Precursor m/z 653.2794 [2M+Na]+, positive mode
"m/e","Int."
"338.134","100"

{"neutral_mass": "315.1446", "formula": "C16H20F3NO2", "precursor_ion": "C32H40F6N2NaO4+", "instrument": "Bruker timsTOF Pro 2", "collision_energy": "stepped 20/40/60 eV", "ccs": "228.3"}
